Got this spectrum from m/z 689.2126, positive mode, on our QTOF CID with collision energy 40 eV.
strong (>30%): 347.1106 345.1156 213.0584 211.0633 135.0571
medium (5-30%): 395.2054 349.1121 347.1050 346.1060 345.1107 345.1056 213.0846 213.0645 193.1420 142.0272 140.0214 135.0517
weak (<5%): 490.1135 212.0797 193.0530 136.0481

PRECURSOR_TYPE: [2M+H]+
Q: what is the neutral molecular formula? C17H17ClN4O2
SMILES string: O=C(NCc1ccncc1)NC1CCN(c2ccc(Cl)cc2)C1=O
Can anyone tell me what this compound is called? 3-[1-(4-chlorophenyl)-2-oxopyrrolidin-3-yl]-1-[(pyridin-4-yl)methyl]urea
